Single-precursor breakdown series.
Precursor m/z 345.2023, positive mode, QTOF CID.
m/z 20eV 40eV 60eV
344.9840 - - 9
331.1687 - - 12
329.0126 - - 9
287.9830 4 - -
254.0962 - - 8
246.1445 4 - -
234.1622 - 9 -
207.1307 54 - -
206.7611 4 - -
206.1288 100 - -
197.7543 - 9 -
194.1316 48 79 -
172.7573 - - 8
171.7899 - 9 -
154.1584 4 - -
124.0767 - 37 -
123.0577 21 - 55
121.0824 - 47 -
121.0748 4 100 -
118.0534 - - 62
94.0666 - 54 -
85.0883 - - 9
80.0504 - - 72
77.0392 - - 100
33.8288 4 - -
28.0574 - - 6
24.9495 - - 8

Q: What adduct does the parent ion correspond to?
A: [M+H]+
Q: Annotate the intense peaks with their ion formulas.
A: 206.1288 C11H16N3O+; 194.1316 C10H16N3O+; 124.0767 C7H10NO+; 123.0577 C6H7N2O+; 118.0534 C7H6N2+; 94.0666 C6H8N+; 80.0504 C5H6N+
Q: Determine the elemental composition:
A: C17H24N6O2
Q: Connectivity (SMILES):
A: Cc1[nH]nc(C(=O)NCC2CCC(=O)N(C)C2c2cnn(C)c2)c1C
